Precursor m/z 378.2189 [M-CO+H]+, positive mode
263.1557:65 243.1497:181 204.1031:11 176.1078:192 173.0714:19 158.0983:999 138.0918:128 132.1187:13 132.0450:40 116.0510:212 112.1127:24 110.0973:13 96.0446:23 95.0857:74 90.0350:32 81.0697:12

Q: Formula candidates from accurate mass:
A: C24H27N3O3 (+3.2 ppm), C21H31ClF3NO (+4.7 ppm), C12H33FN7O3PS (-5.4 ppm), C14H28ClF4N7 (+8.5 ppm); 83 CHNOPSFCl formulas within 10 ppm
Q: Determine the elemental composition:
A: C24H27N3O3
Q: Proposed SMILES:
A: C1CN(C(=O)C2CC(=O)N(c3ccccc3CC)C2)CCN1C(=O)c1ccccc1
Q: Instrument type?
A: Bruker timsTOF Pro 2
Q: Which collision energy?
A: 40 eV
Q: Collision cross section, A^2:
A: 189.3
